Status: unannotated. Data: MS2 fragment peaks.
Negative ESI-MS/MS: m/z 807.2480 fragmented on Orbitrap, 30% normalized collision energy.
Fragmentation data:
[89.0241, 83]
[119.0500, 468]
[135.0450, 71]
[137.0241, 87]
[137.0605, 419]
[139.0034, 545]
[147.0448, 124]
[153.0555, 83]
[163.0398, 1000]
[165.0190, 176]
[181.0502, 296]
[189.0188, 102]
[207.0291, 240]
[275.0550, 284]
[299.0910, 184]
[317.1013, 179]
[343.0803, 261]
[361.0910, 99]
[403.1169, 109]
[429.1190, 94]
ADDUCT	[M-H]-
FORMULA	C41H44O17
SMILES	O=C(C=Cc1ccccc1)OCC=C1C(OC2OC(CO)C(O)C(O)C2O)OC=C(C(=O)OCCc2ccc(O)c(O)c2)C1CC(=O)OCCc1ccc(O)c(O)c1
